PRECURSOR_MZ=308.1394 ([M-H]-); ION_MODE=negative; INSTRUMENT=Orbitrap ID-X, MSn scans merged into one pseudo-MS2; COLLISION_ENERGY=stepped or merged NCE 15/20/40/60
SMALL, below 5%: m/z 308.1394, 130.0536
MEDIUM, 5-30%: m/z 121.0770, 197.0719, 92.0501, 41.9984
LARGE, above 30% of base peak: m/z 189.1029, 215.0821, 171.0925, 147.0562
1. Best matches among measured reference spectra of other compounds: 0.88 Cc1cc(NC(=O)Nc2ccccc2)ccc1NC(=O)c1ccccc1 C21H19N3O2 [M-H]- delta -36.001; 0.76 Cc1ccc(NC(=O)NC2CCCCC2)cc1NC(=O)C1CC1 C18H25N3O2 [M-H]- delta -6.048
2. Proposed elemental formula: C18H19N3O2
3. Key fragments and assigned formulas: 215.0821 C12H11N2O2-; 189.1029 C11H13N2O-; 171.0925 C11H11N2-
4. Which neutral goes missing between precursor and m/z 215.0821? C6H7N
5. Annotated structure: Cc1c(NC(=O)Nc2ccccc2)cccc1NC(=O)C1CC1
